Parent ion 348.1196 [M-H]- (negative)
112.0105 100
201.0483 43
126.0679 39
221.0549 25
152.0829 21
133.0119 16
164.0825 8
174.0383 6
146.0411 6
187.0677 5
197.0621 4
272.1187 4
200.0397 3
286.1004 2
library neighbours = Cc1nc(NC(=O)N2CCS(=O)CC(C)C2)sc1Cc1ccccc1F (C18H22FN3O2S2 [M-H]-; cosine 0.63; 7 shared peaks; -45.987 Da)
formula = C17H20FN3O2S
fragments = 221.0549 C11H10FN2S-, 201.0483 C11H9N2S-, 174.0383 C10H8NS-, 112.0105 C4H4N2S-
smiles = CC(=O)NC(C)(C)C(=O)Nc1nc(C)c(Cc2ccccc2F)s1
name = 2-acetamido-N-{5-[(2-fluorophenyl)methyl]-4-methyl-1,3-thiazol-2-yl}-2-methylpropanamide
instrument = Bruker timsTOF Pro 2
collision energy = 40 eV
ccs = 191.6
